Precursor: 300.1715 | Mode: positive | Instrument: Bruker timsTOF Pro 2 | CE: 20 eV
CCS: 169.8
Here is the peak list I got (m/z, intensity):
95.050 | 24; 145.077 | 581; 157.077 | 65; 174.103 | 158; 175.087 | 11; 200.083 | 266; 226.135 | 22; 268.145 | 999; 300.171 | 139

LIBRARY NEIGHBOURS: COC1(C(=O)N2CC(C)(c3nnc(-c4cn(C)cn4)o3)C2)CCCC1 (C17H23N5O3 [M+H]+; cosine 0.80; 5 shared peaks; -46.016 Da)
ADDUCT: [M+H]+
NEUTRAL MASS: 299.1634
CANDIDATE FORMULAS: C17H21N3O2 (+2.8 ppm), C12H21F4N3O (+7.2 ppm), C12H19F2N7 (-9.3 ppm); 21 CHNOPSFCl formulas within 10 ppm
FORMULA: C17H21N3O2
FRAGMENTS: 268.145 C16H18N3O+; 200.083 C11H10N3O+; 145.077 C9H9N2+
NEUTRAL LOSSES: CH4O (methanol) to 268.145
GROUPS: amide; methoxy; benzene ring; imidazole
SMILES: c1(C2CN(C(=O)CC3(OC)CCC3)C2)nc2ccccc2[nH]1
